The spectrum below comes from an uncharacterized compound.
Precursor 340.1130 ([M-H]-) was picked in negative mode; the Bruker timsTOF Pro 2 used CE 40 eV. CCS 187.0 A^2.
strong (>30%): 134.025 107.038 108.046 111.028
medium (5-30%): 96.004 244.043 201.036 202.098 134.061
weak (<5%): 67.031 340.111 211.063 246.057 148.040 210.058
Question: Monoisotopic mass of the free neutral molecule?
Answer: 341.1198
Question: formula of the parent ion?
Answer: C18H18N3O2S-
Question: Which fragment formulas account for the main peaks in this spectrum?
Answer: 134.025 C7H4NO2-; 111.028 C6H7S-; 108.046 C6H6NO-; 107.038 C6H5NO-; 96.004 C5H4S-
Question: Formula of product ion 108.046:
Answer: C6H6NO-
Question: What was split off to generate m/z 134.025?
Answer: C11H14N2S
Question: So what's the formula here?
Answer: C18H19N3O2S
Question: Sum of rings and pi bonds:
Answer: 11
Question: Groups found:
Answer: amide; benzene ring; thiophene; imidazole
Question: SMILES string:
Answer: c1cc(NC(=O)CCc2ccsc2)cc(OCCn2ccnc2)c1
